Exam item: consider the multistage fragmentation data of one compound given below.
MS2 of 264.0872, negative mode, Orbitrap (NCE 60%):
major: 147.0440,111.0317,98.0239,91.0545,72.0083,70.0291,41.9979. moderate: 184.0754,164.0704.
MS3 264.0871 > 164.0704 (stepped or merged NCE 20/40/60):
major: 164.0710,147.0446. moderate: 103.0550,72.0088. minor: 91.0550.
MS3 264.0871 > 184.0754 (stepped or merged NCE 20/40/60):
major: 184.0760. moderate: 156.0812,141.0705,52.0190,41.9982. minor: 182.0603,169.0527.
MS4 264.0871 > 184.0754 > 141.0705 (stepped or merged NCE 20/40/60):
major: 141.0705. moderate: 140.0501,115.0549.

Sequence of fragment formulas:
C13H14NO5- -(C4H4O3)-> C9H10NO2-
C13H14NO5- -(CH4O4)-> C12H10NO- -(CHNO)-> C11H9-
1. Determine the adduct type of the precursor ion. [M-H]-
2. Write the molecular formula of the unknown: C13H15NO5
3. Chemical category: Organic acids and derivatives > Carboxylic acids and derivatives > Amino acids, peptides, and analogues
4. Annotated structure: O=C(O)CCC(=O)NC(Cc1ccccc1)C(=O)O
